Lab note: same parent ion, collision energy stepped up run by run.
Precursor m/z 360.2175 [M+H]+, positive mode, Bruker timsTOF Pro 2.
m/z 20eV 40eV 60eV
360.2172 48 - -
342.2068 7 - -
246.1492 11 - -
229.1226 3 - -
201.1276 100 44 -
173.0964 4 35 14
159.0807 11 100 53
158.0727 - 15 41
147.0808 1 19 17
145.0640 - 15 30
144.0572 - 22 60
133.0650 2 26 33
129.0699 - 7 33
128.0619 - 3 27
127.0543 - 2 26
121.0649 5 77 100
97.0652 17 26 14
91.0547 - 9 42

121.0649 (C8H9O+) becomes the base peak at high energy, while 201.1276 (C14H17O+) holds that role at low energy.
{"fragments": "246.1492 C15H20NO2+, 201.1276 C14H17O+, 173.0964 C12H13O+, 159.0807 C11H11O+, 158.0727 C11H10O+, 147.0808 C10H11O+, 145.0640 C10H9O+, 144.0572 C10H8O+", "formula": "C21H29NO4", "smiles": "COc1ccc(C2(C(=O)NCC3(O)CCOC3C)CC3(CCC3)C2)cc1"}
